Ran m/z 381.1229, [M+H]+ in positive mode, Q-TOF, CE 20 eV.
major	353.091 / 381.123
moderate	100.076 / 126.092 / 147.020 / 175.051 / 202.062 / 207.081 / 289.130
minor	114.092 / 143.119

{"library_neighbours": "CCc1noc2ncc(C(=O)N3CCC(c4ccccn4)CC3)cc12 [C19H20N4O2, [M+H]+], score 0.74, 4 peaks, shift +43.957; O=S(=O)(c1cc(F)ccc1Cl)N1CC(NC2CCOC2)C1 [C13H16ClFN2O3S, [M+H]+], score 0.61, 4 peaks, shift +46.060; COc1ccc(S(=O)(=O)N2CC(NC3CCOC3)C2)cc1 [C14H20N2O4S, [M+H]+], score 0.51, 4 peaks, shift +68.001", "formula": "C16H20N4O5S", "precursor_ion": "C16H21N4O5S+", "fragments": "353.091 C14H17N4O5S+; 202.062 C10H8N3O2+; 175.051 C9H7N2O2+; 147.020 C7H3N2O2+", "neutral_losses": "C2H4 (ethylene) to 353.091", "smiles": "CCc1noc2ncc(C(=O)N3CC(S(=O)(=O)N4CCOCC4)C3)cc12"}
